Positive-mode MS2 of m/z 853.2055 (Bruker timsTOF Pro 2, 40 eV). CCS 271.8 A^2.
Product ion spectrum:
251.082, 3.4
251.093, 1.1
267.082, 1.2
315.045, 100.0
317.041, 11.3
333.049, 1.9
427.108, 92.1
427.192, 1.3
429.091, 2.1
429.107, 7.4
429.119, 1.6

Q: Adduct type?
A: [2M+H]+
Q: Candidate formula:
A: C20H18N4O5S
Q: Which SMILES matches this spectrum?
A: Cc1noc(NS(=O)(=O)c2ccc(NC(=O)COc3ccccc3C#N)cc2)c1C
